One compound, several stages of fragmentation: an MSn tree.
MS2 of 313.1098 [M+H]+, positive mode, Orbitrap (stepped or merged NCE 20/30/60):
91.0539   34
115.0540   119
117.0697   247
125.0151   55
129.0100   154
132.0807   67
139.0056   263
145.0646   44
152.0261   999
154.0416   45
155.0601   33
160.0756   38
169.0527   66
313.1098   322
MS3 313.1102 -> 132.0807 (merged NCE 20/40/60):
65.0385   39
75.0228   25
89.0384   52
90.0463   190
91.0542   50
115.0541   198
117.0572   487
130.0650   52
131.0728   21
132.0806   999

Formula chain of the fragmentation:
C18H18ClN2O+ -(C9H8ClNO)-> C9H10N+
{"formula": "C18H17ClN2O", "smiles": "CC(=NNC(=O)C1CC1c1ccccc1)c1ccccc1Cl"}
